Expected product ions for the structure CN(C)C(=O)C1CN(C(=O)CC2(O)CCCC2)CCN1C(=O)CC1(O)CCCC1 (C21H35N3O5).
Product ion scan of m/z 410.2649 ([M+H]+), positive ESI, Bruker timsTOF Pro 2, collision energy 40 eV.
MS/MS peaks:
strong (>30%): 193.1343 301.1916
medium (5-30%): 235.1447 109.0653 127.0874 164.1077 85.0763 81.0703 152.1080 191.1187 85.0650
weak (<5%): 219.1139 162.0925 67.0547 211.1441 319.2032
